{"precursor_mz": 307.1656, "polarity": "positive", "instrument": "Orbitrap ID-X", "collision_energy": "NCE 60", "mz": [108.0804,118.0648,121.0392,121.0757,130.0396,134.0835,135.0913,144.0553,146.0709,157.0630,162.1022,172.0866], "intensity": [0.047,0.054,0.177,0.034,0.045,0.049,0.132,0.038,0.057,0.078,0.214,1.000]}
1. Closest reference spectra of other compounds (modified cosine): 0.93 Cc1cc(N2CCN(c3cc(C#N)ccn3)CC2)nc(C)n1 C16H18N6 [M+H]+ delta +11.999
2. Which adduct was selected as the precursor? [M+H]+
3. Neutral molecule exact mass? 306.1593
4. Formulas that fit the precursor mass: C14H24F2N2OS (+1.9 ppm), C13H23FN2O5 (-2.5 ppm), C17H18N6 (-3.2 ppm), C19H21F3 (-4.0 ppm); 12 CHNOPSFCl formulas within 5 ppm
5. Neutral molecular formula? C17H18N6
6. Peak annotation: 172.0866 C10H10N3+, 162.1022 C9H12N3+, 157.0630 C9H7N3+, 146.0709 C8H8N3+, 135.0913 C8H11N2+, 134.0835 C8H10N2+, 130.0396 C7H4N3+, 118.0648 C8H8N+
7. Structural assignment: N#Cc1ccnc(N2CCN(c3cc(C4CC4)ncn3)CC2)c1
